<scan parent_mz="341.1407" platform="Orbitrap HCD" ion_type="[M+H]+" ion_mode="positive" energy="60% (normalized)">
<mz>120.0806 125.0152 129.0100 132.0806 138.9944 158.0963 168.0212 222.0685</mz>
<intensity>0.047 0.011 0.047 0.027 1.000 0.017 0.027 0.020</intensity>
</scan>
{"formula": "C20H21ClN2O", "smiles": "O=C(c1cccc(Cl)c1)N1CCC(N2CCc3ccccc32)CC1", "name": "1-[1-(3-CHLOROBENZOYL)PIPERIDIN-4-YL]-2,3-DIHYDRO-1H-INDOLE"}
